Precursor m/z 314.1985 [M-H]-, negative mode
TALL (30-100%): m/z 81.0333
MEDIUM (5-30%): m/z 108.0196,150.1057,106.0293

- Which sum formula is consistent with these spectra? C17H25N5O
- Translate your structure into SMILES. CC(C1CC1)n1cc(NC(=O)NCC2CCC(C#N)CC2)cn1
- MS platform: Bruker timsTOF Pro 2
- CE: 40 eV
- CCS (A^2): 189.7
